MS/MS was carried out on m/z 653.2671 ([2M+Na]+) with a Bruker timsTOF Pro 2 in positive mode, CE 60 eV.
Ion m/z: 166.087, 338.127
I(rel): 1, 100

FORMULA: C17H18FN3O2
